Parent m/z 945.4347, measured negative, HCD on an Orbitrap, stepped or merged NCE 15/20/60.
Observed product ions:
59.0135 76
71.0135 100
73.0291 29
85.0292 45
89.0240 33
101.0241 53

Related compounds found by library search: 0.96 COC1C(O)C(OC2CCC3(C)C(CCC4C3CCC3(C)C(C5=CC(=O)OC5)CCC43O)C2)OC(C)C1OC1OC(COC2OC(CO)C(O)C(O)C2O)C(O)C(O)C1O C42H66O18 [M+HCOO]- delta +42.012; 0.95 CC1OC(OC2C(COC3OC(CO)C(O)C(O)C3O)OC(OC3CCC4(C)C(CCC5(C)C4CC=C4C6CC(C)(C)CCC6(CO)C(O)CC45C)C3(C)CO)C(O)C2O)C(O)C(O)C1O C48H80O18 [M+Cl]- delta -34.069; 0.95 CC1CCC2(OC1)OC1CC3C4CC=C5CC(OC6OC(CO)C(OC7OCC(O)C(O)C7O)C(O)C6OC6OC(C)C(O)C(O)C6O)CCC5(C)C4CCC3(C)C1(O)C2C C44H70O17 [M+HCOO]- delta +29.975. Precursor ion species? [M+HCOO]-. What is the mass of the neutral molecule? 900.4355. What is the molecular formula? C44H68O19. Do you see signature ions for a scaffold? 59.0135 = acetate or sugar cross-ring ion. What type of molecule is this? Steroid lactones. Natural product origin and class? Terpenoids > Steroids. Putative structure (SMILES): COC1CC(OC2CCC3(C)C(CCC4C3CCC3(C)C(C5=CC(=O)OC5)C(OC(C)=O)CC43O)C2)OC(C)C1OC1OC(COC2OC(CO)C(O)C(O)C2O)C(O)C(O)C1O. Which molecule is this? challenge-055. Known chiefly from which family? Apocynaceae.
